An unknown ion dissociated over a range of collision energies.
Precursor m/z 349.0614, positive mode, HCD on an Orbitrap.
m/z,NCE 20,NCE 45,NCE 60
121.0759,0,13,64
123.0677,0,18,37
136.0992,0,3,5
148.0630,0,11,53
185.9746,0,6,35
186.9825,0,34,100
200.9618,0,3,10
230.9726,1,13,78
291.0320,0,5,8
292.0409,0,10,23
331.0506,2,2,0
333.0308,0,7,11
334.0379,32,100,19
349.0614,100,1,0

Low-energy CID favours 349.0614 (C16H15Cl2N4O+), whereas high-energy CID favours 186.9825 (C7H5Cl2N2+).
Adduct	[M+H]+
Fragments	334.0379 C15H12Cl2N4O+; 333.0308 C15H11Cl2N4O+; 186.9825 C7H5Cl2N2+; 121.0759 C7H9N2+
Formula	C16H14Cl2N4O
Smiles	CN(C)c1ccc(NC(=O)c2cn3cc(Cl)cc(Cl)c3n2)cc1
Name	6,8-dichloro-N-[4-(dimethylamino)phenyl]imidazo[1,2-a]pyridine-2-carboxamide
